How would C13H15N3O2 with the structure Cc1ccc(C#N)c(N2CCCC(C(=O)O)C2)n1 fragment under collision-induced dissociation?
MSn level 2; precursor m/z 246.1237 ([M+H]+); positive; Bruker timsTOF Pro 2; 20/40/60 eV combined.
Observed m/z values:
intense (30-100%) at m/z 135.0562,200.1189,228.1142,246.1247.
moderate (5-30%) at m/z 90.0348,117.0460,146.0724,158.0739,160.0875,172.0878,183.0921,210.1030.
